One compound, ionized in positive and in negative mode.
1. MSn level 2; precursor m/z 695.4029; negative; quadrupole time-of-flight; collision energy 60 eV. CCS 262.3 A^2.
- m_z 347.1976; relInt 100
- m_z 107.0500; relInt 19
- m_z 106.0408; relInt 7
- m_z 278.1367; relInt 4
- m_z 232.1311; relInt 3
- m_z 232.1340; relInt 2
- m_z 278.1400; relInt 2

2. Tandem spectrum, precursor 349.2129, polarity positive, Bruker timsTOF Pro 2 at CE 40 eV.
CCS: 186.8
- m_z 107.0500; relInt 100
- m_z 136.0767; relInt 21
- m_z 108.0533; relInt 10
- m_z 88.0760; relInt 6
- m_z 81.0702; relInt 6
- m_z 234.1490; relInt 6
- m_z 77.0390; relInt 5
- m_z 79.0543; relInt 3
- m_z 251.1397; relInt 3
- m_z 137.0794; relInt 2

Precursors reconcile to 348.2051 from 695.4029 as [2M-H]-, 348.2056 from 349.2129 as [M+H]+.
Question: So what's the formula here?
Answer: C19H28N2O4
Question: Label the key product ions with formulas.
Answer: from the [M+H]+ precursor, 234.1490 C14H20NO2+, 136.0767 C8H10NO+, 107.0500 C7H7O+, 88.0760 C4H10NO+, 81.0702 C6H9+
Question: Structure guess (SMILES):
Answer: c1ccc(CN(CC(=O)N2CCOCC2)C2CCC(O)CC2)cc1O
Question: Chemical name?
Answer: 2-[(4-hydroxycyclohexyl)[(3-hydroxyphenyl)methyl]amino]-1-(morpholin-4-yl)ethan-1-one
